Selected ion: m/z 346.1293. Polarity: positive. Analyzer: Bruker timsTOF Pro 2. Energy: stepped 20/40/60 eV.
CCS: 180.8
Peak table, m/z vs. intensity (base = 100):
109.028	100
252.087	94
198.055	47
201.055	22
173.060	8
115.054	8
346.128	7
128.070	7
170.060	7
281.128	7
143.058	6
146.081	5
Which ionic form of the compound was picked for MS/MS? [M+H]+
Best-fit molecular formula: C18H19NO6
Please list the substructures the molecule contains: carboxylic acid, amide, benzene ring, morpholine, furan
Canonical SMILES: c1cc(COc2ccccc2)c(C(=O)N2CCOC(CC(=O)O)C2)o1
Name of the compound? 2-{4-[3-(phenoxymethyl)furan-2-carbonyl]morpholin-2-yl}acetic acid
